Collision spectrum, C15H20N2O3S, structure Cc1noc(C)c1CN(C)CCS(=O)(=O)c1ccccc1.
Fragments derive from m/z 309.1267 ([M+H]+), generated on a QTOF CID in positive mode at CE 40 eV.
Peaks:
strong (>30%): 68.0496 110.0605
medium (5-30%): 157.0327 200.0746
weak (<5%): 78.9851
